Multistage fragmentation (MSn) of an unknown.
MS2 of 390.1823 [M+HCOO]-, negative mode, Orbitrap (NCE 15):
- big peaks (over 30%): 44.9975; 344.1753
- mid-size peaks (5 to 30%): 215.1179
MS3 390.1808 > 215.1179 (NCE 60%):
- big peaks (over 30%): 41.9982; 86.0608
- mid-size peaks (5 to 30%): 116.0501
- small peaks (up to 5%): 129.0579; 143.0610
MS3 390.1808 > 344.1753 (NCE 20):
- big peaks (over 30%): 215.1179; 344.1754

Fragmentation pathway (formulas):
C23H24N3O3- -(C10H9NO2)-> C13H15N2O-
C23H24N3O3- -(CH2O2)-> C22H22N3O-
Q: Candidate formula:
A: C22H23N3O
Q: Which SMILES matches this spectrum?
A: CCCC(=O)N(Cc1cccc2[nH]ccc12)Cc1cccc2[nH]ccc12
Q: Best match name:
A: N,N-bis(1H-indol-4-ylmethyl)butanamide
